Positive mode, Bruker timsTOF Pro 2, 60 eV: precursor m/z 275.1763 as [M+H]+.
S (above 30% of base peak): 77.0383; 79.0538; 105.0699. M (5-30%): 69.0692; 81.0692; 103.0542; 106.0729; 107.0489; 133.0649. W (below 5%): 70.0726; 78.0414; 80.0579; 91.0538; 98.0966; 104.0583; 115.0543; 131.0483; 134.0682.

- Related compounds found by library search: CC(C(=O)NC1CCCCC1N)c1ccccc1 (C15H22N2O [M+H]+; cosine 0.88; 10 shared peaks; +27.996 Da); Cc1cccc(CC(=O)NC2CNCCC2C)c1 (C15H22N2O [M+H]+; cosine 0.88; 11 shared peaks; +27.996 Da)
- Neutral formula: C16H22N2O2
- Marker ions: 91.0538 = benzyl/tropylium, 77.0383 = phenyl
- Write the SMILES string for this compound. c1ccc2c(c1)OCC(NC(=O)C1(CN)CCCC1)C2
